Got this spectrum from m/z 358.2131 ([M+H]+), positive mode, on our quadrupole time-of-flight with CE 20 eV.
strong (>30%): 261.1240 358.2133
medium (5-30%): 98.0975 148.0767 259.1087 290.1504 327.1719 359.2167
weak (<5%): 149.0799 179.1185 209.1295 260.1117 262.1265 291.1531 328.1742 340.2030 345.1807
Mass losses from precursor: H2O (water) to 340.2030, CH5N (methylamine) to 327.1719. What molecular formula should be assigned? C20H27N3O3. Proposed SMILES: C(=O)(NC)c1ccc(CN(C)C(=O)C2CC(=O)N(C3CCCC3)C2)cc1.
